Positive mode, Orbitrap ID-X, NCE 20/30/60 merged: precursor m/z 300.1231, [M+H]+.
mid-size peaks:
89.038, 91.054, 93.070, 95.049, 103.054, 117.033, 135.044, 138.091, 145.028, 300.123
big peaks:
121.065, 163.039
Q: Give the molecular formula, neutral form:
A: C17H17NO4
Q: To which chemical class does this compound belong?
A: Phenylpropanoids and polyketides / Cinnamic acids and derivatives
Q: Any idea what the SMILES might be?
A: O=C(C=Cc1ccc(O)c(O)c1)NCCc1ccc(O)cc1
Q: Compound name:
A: n-trans-caffeoyltyramine
Q: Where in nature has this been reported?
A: Lycium chinense, Limoniastrum guyonianum, Ceratostigma willmottianum, Annona montana and 2 more
